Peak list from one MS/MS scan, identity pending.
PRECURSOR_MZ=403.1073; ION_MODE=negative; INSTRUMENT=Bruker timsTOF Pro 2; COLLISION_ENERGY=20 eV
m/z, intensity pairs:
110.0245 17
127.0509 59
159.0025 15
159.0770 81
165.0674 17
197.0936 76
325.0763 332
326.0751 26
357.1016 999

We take [M+HCOO]-, so the intact neutral weighs 403.1073 - 44.9982 = 358.1091 Da.
Formula: C16H20ClFN2O4, -1.3 ppm, RDBE 7 (one of 105 candidates at 10 ppm).
Product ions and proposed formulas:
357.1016 C16H19ClFN2O4-, loss of formic acid from the adduct (CH2O2)
325.0763 C15H15ClFN2O3-, loss of C2H6O3
197.0936 C9H13N2O3-, loss of C8H8ClFO3
159.0770 C6H11N2O3-, loss of C11H10ClFO3
127.0509 C5H7N2O2-, loss of C12H14ClFO4
Matched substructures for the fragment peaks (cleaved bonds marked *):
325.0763 *C(=O)CNC(=O)C(C)NC1CCOC1c1ccc(Cl)c(F)c1
197.0936 *C(=O)CNC(=O)C(C)NC1CCOC1*
159.0770 *NC(C)C(=O)NCC(=O)OC
127.0509 *NC(C)C(=O)NCC(*)=O
Pretty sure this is COC(=O)CNC(=O)C(C)NC1CCOC1c1ccc(Cl)c(F)c1 - formula checks out as C16H20ClFN2O4.
